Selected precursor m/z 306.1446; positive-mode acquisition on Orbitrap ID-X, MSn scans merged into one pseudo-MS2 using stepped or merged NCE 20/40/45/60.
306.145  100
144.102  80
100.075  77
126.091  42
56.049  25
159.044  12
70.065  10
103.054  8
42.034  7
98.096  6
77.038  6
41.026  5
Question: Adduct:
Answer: [M+H]+
Question: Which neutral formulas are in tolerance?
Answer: C15H19N3O4 (-0.8 ppm), C10H20ClN7O2 (+2.0 ppm), C15H25ClFNS (-2.3 ppm), C10H19F4N3O3 (+3.5 ppm), C16H20FN3S (+3.7 ppm); 14 CHNOPSFCl formulas within 5 ppm
Question: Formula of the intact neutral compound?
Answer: C15H19N3O4
Question: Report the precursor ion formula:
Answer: C15H20N3O4+
Question: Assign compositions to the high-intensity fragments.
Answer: 159.044 C10H7O2+, 144.102 C7H14NO2+, 126.091 C7H12NO+, 100.075 C5H10NO+, 56.049 C3H6N+
Question: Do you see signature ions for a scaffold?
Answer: 100.075 = methylene-morpholinium; 77.038 = phenyl
Question: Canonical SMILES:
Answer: OC(COc1ccc(-c2nnco2)cc1)CN1CCOCC1
